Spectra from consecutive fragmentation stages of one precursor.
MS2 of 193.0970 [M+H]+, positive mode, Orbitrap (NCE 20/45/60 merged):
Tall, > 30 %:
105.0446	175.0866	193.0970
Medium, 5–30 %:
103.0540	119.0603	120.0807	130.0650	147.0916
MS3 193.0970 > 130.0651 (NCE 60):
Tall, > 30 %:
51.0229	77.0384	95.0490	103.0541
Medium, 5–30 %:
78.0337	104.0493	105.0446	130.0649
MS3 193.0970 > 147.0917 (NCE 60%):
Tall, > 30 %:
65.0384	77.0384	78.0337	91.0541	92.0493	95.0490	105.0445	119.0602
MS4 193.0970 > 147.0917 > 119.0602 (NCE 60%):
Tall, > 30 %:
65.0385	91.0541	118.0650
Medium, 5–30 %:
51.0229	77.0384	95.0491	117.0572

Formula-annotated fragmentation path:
C10H13N2O2+ -(CH5NO2)-> C9H8N+
C10H13N2O2+ -(CH2O2)-> C9H11N2+ -(C2H4)-> C7H7N2+
1. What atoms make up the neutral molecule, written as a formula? C10H12N2O2
2. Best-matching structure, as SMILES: Nc1nc2c(cc1C(=O)O)CCCC2
